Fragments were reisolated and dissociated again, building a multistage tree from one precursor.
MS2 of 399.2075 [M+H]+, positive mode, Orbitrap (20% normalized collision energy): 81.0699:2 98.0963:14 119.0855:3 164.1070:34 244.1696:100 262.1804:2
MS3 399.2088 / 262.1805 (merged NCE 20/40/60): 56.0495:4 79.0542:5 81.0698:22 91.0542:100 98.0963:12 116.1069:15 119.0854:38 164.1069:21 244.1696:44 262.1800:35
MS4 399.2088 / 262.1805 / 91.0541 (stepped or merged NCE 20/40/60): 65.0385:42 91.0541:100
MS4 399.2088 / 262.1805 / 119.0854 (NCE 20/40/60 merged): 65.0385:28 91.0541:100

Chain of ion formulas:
C23H28FN2O3+, minus C7H4FNO gives C16H24NO2+, minus C9H17NO2 gives C7H7+
C23H28FN2O3+, minus C7H4FNO gives C16H24NO2+, minus C7H13NO2 gives C9H11+
Top-ranked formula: C23H27FN2O3
Enter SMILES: c1ccccc1C(CC)C(=O)NC1CCCC(OC(=O)Nc2ccc(F)cc2)C1
